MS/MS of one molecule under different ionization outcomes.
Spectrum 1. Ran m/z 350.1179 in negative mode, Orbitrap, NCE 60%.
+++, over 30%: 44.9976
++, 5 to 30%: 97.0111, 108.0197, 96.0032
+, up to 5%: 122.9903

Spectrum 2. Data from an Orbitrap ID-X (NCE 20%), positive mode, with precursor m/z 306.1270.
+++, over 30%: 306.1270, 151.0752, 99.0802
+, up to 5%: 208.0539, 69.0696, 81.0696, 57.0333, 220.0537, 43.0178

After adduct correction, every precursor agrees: 305.1197 from 350.1179 as [M+HCOO]-, 305.1197 from 306.1270 as [M+H]+.
- So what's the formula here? C15H19N3O2S
- Give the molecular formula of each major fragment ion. from the [M+HCOO]- precursor, 108.0197 C4H2N3O-; 97.0111 C5H5S-; 96.0032 C5H4S-
- 2D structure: O=C(Cc1cccs1)Nc1cnn(CC2CCOCC2)c1
